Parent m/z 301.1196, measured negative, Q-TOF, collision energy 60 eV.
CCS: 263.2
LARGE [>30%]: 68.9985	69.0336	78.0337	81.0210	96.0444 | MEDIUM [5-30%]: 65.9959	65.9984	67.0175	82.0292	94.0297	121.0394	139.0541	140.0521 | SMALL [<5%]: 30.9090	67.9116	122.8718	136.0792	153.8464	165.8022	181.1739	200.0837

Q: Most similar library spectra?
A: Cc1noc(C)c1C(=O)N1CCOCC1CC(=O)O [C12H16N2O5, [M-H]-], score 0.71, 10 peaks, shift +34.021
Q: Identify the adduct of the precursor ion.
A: [M-H]-
Q: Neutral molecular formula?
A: C16H18N2O4
Q: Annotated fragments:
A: 121.0394 C6H5N2O-; 96.0444 C5H6NO-; 78.0337 C5H4N-; 69.0336 C4H5O-; 68.9985 C3HO2-
Q: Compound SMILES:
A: Cc1noc(C)c1C(=O)NCC(C)(C(=O)O)c1ccccc1
